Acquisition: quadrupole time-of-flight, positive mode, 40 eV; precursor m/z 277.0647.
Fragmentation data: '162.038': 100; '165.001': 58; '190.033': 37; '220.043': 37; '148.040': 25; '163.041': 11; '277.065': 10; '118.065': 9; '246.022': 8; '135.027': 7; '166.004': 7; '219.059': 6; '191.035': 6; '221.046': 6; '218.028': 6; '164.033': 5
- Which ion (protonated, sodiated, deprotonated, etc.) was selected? [M+H]+
- Precursor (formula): C13H13N2O3S+
- For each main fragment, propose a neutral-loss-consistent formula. 246.022 C12H8NO3S+; 220.043 C11H10NO2S+; 219.059 C11H11N2OS+; 190.033 C10H8NOS+; 162.038 C9H8NS+
- Detected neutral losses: CH5N (methylamine) to 246.022
- Molecular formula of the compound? C13H12N2O3S
- Molecular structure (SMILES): CNC(=O)c1sc(-c2ccc3c(c2)OCO3)nc1C
